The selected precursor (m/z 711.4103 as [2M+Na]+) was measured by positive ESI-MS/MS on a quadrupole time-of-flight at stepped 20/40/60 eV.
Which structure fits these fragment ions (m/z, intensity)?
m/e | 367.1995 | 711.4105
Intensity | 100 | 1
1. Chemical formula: C20H28N2O3
2. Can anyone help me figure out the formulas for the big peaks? 367.1995 C20H28N2NaO3+
